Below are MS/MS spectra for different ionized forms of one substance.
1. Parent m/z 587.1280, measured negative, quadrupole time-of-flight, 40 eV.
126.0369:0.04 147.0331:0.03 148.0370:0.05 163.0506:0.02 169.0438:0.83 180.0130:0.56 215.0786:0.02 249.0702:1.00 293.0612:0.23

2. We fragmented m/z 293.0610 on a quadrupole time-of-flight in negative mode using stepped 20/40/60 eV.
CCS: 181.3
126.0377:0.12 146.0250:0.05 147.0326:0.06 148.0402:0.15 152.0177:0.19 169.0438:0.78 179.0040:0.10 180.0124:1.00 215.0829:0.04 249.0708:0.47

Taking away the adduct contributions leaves 294.0676 from 587.1280 as [2M-H]-; 294.0683 from 293.0610 as [M-H]-.
Based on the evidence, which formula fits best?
C13H14N2O4S
Which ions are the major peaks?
from the [M-H]- precursor, 249.0708 C12H13N2O2S-, 169.0438 C7H9N2OS-, 152.0177 C7H6NOS-, 126.0377 C6H8NS-
Any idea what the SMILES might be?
CC(C)c1ncc(C(=O)NCc2ccc(C(=O)O)o2)s1
Annotated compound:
5-({[2-(propan-2-yl)-1,3-thiazol-5-yl]formamido}methyl)furan-2-carboxylic acid
